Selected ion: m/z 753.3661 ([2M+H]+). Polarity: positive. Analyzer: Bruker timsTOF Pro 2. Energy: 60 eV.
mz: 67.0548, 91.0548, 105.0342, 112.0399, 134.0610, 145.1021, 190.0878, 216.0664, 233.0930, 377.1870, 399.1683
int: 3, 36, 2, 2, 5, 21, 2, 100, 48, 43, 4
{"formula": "C23H24N2O3", "smiles": "O=C(NCC1(c2ccccc2)CCC1)c1ccc(CN2C(=O)CCC2=O)cc1"}
